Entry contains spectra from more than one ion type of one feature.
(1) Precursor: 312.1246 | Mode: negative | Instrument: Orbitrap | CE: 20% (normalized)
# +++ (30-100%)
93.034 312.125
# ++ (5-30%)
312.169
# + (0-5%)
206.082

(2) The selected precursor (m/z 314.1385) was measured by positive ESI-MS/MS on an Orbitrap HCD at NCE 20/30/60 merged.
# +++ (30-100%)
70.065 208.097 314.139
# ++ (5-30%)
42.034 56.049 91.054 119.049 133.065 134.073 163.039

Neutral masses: 313.1319 from 312.1246 as [M-H]-, 313.1312 from 314.1385 as [M+H]+.
FORMULA: C18H19NO4
FRAGMENTS: from the [M+H]+ precursor, 208.097 C11H14NO3+, 134.073 C9H10O+, 91.054 C7H7+, 70.065 C4H8N+, 42.034 C2H4N+
SMILES: O=C(O)c1cccc(OCCN2CCOc3ccccc3C2)c1
